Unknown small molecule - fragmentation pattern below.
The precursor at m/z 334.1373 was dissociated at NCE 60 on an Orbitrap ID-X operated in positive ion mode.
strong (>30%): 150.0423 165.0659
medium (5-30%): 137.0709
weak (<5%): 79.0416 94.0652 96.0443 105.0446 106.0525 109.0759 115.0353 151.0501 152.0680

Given [M+H]+, one obtains M = 334.1373 - 1.0073 = 333.1300 Da.
Of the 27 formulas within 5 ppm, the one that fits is C14H18F3N3O3 (0.0 ppm, RDBE 6).
Fragment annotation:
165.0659 C8H9N2O2+, loss of C6H10F3NO
151.0501 C7H7N2O2+, loss of C7H12F3NO
150.0423 C7H6N2O2+, loss of C7H13F3NO
137.0709 C7H9N2O+, loss of C7H10F3NO2
105.0446 C6H5N2+, loss of C8H14F3NO3
These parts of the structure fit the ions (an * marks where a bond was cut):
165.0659 *C(=O)Nc1cc(C)cnc1OC
137.0709 *Nc1cc(C)cnc1OC
105.0446 *Nc1cc(C)cnc1*
Pretty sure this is COc1ncc(C)cc1NC(=O)N1CCC(O)(C(F)(F)F)CC1 - formula checks out as C14H18F3N3O3.
